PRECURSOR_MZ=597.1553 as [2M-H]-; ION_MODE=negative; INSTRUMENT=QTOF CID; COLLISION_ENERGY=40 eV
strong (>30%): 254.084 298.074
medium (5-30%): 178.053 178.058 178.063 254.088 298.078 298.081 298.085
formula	C13H17NO5S
rdbe	6
groups	carboxylic acid, sulfonamide, benzene ring, morpholine
smiles	CCC1CN(S(=O)(=O)c2cccc(C(=O)O)c2)CCO1
